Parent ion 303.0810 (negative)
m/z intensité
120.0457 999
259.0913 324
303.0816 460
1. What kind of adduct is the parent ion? [M-H]-
2. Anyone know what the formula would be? C15H16N2O3S
3. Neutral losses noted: CO2 (carbon dioxide) to 259.0913
4. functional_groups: carboxylic acid; amide; benzene ring; thiazole
5. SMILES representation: CCC(NC(=O)c1ccc(C(=O)O)cc1)c1ncc(C)s1
6. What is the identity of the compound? 4-{[1-(5-methyl-1,3-thiazol-2-yl)propyl]carbamoyl}benzoic acid
7. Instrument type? Bruker timsTOF Pro 2
8. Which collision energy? 20 eV
9. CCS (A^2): 186.2
